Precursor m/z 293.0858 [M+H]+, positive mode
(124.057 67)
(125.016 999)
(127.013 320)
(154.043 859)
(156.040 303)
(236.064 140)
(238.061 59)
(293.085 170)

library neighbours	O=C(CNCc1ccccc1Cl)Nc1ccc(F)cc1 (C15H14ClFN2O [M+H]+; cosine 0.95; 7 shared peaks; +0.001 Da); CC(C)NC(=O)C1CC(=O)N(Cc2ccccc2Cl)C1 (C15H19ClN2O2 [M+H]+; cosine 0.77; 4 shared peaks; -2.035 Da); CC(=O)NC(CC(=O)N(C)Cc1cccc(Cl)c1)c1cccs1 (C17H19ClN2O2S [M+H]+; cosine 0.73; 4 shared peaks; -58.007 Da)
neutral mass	292.0779
formula	C15H14ClFN2O
precursor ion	C15H15ClFN2O+
fragments	124.057 C7H7FN+
smiles	c1(NC(=O)CNCc2ccccc2Cl)cccc(F)c1
name	2-{[(2-chlorophenyl)methyl]amino}-N-(3-fluorophenyl)acetamide
instrument	Bruker timsTOF Pro 2
collision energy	20 eV
ccs	170.4
